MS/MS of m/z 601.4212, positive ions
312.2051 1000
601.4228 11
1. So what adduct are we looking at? [2M+Na]+
2. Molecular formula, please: C17H27N3O
3. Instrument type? Bruker timsTOF Pro 2
4. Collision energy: 20 eV
5. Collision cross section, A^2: 240.8
